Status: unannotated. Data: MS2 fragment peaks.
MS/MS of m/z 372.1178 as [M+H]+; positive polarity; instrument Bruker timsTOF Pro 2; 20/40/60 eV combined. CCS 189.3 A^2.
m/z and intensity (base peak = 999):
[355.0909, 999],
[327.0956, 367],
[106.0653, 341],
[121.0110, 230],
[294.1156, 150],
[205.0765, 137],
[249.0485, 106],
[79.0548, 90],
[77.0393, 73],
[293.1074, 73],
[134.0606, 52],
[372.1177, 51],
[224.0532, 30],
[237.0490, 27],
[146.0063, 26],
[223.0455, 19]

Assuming [M+H]+, what neutral mass results? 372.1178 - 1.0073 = 371.1105 Da.
Only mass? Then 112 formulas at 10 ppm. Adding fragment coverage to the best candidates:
C9H16F3N9O2S +1.5 ppm, 79%
C17H20F2NO4P +1.9 ppm, 76%
C11H22N3O9P +3.1 ppm, 75%
C16H16F3N3O4 +3.3 ppm, 72%
C22H17N3OS +3.5 ppm, 94%
Formula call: C22H17N3OS | +3.5 ppm | RDBE 16
Explained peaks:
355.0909 C22H15N2OS+, loss of ammonia (H3N)
327.0956 C21H15N2S+, loss of formamide (or NH3 + CO) (CH3NO)
249.0485 C15H9N2S+, loss of C7H9NO
205.0765 C14H9N2+, loss of C8H9NOS
134.0606 C8H8NO+, loss of C14H10N2S
121.0110 C7H5S+, loss of C15H13N3O
106.0653 C7H8N+, loss of C15H10N2OS
79.0548 C6H7+, loss of C16H11N3OS
77.0393 C6H5+, loss of C16H13N3OS; phenyl
Here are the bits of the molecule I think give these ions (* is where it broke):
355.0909 *C(=O)C(Sc1nnc(-c2ccccc2)c2ccccc12)c1ccccc1
327.0956 *C(Sc1nnc(-c2ccccc2)c2ccccc12)c1ccccc1
205.0765 *c1nnc(-c2ccccc2)c2ccccc12
134.0606 *C(C(N)=O)c1ccccc1
Result: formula C22H17N3OS, SMILES NC(=O)C(Sc1nnc(-c2ccccc2)c2ccccc12)c1ccccc1
